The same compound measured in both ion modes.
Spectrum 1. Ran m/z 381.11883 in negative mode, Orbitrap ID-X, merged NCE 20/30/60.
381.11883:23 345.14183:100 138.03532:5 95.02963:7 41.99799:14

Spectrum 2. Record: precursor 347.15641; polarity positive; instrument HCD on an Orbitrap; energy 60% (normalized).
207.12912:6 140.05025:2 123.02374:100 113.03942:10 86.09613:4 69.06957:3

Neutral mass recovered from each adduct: 346.1494 from 381.11883 as [M+Cl]-; 346.1491 from 347.15641 as [M+H]+.
Formula	C19H20F2N2O2
Fragments	from the [M+H]+ precursor, 207.12912 C12H16FN2+, 123.02374 C7H4FO+, 86.09613 C5H12N+, 69.06957 C5H9+
Smiles	CC(C)(CNC(=O)c1cccc(F)c1)CNC(=O)c1cccc(F)c1
Name	3-fluoro-N-{3-[(3-fluorobenzoyl)amino]-2,2-dimethylpropyl}benzamide
